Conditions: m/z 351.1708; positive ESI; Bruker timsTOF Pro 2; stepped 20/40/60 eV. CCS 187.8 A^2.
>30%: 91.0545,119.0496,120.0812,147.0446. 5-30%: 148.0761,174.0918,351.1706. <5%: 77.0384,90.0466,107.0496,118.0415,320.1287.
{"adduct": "[M+H]+", "diagnostic_ions": "91.0545 = benzyl/tropylium", "formula": "C21H22N2O3", "smiles": "CNC(=O)c1ccc(CN(C(=O)c2ccc3c(c2)COC3)C2CC2)cc1", "name": "N-cyclopropyl-N-{[4-(methylcarbamoyl)phenyl]methyl}-1,3-dihydro-2-benzofuran-5-carboxamide"}
